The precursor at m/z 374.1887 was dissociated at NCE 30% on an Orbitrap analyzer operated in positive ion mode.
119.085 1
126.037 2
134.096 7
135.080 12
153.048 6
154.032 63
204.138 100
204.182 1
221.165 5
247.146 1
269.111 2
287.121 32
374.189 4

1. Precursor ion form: [M+H]+
2. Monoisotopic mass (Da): 373.1824
3. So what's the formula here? C20H27N3O2S
4. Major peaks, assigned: 287.121 C16H19N2OS+; 204.138 C13H18NO+; 154.032 C7H8NOS+; 153.048 C7H9N2S+; 134.096 C9H12N+
5. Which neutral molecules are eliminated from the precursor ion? C4H9NO (morpholine) to 287.121
6. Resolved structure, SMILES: CCc1csc(CC(=O)NC(CN2CCOCC2)c2ccc(C)cc2)n1
